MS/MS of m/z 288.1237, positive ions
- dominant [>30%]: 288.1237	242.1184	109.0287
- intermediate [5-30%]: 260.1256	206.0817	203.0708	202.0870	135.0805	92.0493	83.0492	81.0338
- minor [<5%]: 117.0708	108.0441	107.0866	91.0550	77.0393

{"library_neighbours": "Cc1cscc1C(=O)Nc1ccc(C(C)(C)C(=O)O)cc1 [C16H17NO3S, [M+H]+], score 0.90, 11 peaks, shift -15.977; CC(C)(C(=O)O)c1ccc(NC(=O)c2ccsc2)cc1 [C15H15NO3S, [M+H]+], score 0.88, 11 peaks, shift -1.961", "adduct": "[M+H]+", "formula": "C16H17NO4", "precursor_ion": "C16H18NO4+", "fragments": "242.1184 C15H16NO2+, 206.0817 C11H12NO3+, 202.0870 C12H12NO2+, 135.0805 C9H11O+, 109.0287 C6H5O2+, 92.0493 C6H6N+, 83.0492 C5H7O+, 81.0338 C5H5O+", "smiles": "Cc1cc(C(=O)Nc2ccc(C(C)(C)C(=O)O)cc2)co1", "instrument": "Bruker timsTOF Pro 2", "collision_energy": "stepped 20/40/60 eV", "ccs": "174.5"}
